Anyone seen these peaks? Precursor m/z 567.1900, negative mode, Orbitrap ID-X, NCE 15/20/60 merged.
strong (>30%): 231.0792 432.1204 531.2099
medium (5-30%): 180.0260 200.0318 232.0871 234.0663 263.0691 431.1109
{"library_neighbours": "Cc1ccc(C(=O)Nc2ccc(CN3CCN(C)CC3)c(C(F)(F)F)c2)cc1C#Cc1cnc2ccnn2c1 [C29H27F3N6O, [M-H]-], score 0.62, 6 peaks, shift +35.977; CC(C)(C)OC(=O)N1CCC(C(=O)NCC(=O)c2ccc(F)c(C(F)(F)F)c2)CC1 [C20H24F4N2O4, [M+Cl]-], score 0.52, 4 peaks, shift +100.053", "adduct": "[M+Cl]-", "formula": "C29H27F3N6O", "fragments": "531.2099 C29H26F3N6O-, 263.0691 C15H10F3O-, 232.0871 C15H10N3-", "groups": "amide, tertiary amine, benzene ring, pyridine, piperazine, pyrazole, trifluoromethyl", "smiles": "C1CN(Cc2ccc(NC(=O)c3ccc(C)c(C#Cc4cnc5[nH]ncc5c4)c3)cc2C(F)(F)F)CCN1C"}
